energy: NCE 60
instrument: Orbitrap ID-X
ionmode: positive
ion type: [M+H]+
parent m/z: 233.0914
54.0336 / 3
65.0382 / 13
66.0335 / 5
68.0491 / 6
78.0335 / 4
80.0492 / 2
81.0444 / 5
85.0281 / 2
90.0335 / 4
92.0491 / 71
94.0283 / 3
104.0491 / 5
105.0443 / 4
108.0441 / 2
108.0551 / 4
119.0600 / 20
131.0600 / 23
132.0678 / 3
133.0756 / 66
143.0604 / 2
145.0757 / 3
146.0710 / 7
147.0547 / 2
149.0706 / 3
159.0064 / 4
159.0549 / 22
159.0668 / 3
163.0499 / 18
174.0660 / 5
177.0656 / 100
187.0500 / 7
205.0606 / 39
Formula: C12H12N2O3
Neutral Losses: C2H4 (ethylene) to 205.0606
Groups: carboxylic acid; benzene ring
Smiles: CCn1c(=O)c(C)nc2cc(C(=O)O)ccc21
